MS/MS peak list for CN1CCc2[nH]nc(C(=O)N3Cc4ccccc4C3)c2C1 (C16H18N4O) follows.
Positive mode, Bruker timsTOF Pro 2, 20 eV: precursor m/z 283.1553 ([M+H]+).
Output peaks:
118.0657, 21;
120.0813, 4;
123.0558, 2;
164.0824, 38;
166.0982, 3;
240.1137, 98;
281.1397, 18;
283.1559, 100
